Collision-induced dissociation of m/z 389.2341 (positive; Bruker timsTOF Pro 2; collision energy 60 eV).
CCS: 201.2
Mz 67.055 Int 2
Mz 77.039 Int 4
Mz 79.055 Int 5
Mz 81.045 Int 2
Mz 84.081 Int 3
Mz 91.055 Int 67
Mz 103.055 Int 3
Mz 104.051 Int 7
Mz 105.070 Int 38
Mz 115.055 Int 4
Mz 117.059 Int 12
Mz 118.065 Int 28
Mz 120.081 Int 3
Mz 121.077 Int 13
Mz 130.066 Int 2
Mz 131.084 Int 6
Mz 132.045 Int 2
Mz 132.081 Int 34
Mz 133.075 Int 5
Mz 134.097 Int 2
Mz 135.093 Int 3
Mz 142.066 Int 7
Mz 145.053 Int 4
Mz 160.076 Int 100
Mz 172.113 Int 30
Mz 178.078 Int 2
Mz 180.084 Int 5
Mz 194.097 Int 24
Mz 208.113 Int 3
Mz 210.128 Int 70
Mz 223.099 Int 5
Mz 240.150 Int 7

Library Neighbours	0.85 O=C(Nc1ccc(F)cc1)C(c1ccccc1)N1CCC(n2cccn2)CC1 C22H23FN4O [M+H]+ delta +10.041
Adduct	[M+H]+
Candidate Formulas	C18H33ClF4N2 (0.0 ppm), C24H28N4O (+1.3 ppm), C24H33FOS (+8.3 ppm); 54 CHNOPSFCl formulas within 10 ppm
Formula	C24H28N4O
Diagnostic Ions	91.055 = benzyl/tropylium
Smiles	Cc1cc(C)cc(NC(=O)C(c2ccccc2)N2CCC(n3cccn3)CC2)c1
